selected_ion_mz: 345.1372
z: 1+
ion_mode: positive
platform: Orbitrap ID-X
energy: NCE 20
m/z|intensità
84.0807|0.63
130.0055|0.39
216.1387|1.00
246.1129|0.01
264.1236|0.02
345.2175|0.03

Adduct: [M+H]+
Formula: C19H21ClN2O2
Smiles: O=C(CCc1ccccc1)N1CCC(Oc2ccncc2Cl)CC1
